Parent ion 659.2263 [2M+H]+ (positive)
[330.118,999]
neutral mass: 329.1100
formula: C13H14F3N5O2
fragments: 330.118 C13H15F3N5O2+
instrument: Bruker timsTOF Pro 2
collision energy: 20 eV
ccs: 231.6
